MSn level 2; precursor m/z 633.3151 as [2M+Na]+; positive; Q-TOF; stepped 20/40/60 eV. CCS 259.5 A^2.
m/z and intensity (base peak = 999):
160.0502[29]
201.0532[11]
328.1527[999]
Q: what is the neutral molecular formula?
C17H23NO4
Any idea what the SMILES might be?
COc1cc(C)ccc1OCC(=O)N1CCOC(C2CC2)C1
Best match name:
1-(2-cyclopropylmorpholin-4-yl)-2-(2-methoxy-4-methylphenoxy)ethan-1-one
